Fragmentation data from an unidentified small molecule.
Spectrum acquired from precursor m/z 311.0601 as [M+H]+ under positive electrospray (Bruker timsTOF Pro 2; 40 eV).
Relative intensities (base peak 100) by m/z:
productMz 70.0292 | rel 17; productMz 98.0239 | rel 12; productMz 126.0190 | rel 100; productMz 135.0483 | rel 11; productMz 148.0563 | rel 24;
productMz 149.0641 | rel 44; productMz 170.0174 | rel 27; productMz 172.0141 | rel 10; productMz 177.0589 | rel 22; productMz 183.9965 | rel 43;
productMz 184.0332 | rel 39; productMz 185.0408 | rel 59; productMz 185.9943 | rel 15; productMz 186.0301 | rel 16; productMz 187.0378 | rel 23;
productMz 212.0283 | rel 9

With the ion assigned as [M+H]+, the free molecule has mass 311.0601 - 1.0073 = 310.0528.
10 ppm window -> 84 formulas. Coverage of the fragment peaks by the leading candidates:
C10H13F2N2O5P -0.6 ppm, 100%
C12H11FN4O3S -2.5 ppm, 100%
C14H12ClFN2O3 +2.5 ppm, 100%
C13H12FN2O4P +3.1 ppm, 100%
C12H8F2N4O4 +4.7 ppm, 100%
Both C14H12ClFN2O3 and C12H8F2N4O4 account for the product ions equally. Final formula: C14H12ClFN2O3 (+2.5 ppm, RDBE 9).
Given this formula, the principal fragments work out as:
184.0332 C9H8ClFN+, loss of C5H5NO3
183.9965 C8H4ClFNO+, loss of C6H9NO2
170.0174 C8H6ClFN+, loss of C6H7NO3
149.0641 C9H8FN+, loss of C5H5ClNO3
148.0563 C9H7FN+, loss of C5H6ClNO3
135.0483 C8H6FN+, loss of C6H7ClNO3
126.0190 C5H4NO3+, loss of C9H9ClFN
98.0239 C4H4NO2+, loss of C10H9ClFNO
70.0292 C3H4NO+, loss of C11H9ClFNO2
Substructures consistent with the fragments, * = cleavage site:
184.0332 *N1CCCc2cc(Cl)cc(F)c21
149.0641 *c1cc(F)c2c(c1)CCCN2*
148.0563 *c1cc(F)c2c(c1)CCCN2*
126.0190 *C(=O)c1cc(OC)no1
Solution: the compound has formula C14H12ClFN2O3 and SMILES c1(C(=O)N2CCCc3cc(Cl)cc(F)c32)cc(OC)no1.
